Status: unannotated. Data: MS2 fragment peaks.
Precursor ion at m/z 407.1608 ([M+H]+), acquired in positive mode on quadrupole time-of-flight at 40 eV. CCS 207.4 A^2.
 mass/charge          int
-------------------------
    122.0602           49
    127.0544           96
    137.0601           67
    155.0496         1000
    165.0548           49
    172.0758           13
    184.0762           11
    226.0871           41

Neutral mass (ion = [M+H]+): 407.1608 - 1.0073 = 406.1535 Da.
161 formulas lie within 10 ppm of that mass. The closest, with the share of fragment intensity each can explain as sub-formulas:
C16H22N8O3S -0.1 ppm, 100%
C14H24F2N8S2 +0.4 ppm, 100%
C20H23FN2O6 -1.2 ppm, 100%
C23H22N2O5 +1.6 ppm, 100%
C16H20ClFN10 -2.4 ppm, 100%
Tie-break: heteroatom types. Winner C23H22N2O5 (+1.6 ppm, RDBE 14); runner-up C16H22N8O3S needs more element kinds.
Annotated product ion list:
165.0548 C9H9O3+, loss of C14H14N2O2
155.0496 C11H7O+, loss of C12H16N2O4
137.0601 C8H9O2+, loss of C15H14N2O3
127.0544 C10H7+, loss of C13H16N2O5
122.0602 C7H8NO+, loss of C16H15NO4
Cleaved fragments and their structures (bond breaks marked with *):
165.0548 *C(C(=O)OC)c1ccc(O)cc1
155.0496 *C(=O)c1ccc2ccccc2c1
137.0601 *C(=O)C(*)c1ccc(O)cc1
127.0544 *c1ccc2ccccc2c1
Final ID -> C(=O)(CCNC(=O)c1ccc2ccccc2c1)NC(C(=O)OC)c1ccc(O)cc1 | C23H22N2O5
